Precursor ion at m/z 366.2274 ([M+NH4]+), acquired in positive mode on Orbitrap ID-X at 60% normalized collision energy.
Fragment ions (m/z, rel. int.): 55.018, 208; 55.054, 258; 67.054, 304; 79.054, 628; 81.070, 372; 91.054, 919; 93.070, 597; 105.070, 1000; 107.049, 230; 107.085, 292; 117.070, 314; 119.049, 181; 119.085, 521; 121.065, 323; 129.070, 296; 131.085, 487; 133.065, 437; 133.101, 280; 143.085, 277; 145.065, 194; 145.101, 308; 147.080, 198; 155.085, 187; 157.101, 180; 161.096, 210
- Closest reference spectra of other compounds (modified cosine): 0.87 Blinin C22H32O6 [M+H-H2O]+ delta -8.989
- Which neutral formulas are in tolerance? C20H28O5 (-0.3 ppm), C18H30F2O2S (+0.3 ppm), C16H24F4N4 (-0.4 ppm), C17H29FO6 (-3.6 ppm); 18 CHNOPSFCl formulas within 5 ppm
- What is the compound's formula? C20H28O5
- Main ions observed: 119.085 C9H11+, 105.070 C8H9+, 93.070 C7H9+, 91.054 C7H7+, 79.054 C6H7+
- What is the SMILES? C1(CCCCC2(OC(C)=O)C=CC(=O)C2CC=CCC)CCC(=O)O1
- What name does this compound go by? 2(3H)-Furanone, 5-[4-[1-(acetyloxy)-4-oxo-5-[(2Z)-2-penten-1-yl]-2-cyclopenten-1-yl]butyl]dihydro-
